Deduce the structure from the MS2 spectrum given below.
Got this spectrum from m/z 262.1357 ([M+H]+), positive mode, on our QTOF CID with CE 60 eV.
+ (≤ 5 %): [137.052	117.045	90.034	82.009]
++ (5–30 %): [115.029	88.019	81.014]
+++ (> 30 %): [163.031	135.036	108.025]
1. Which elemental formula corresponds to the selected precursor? C14H17FN3O+
2. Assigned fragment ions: 163.031 C8H4FN2O+; 135.036 C7H4FN2+; 115.029 C7H3N2+
3. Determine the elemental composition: C14H16FN3O
4. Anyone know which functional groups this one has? amide, benzene ring, imidazole, aryl fluoride
5. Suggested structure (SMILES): O=C(c1ccc2[nH]cnc2c1F)N1CCCCCC1
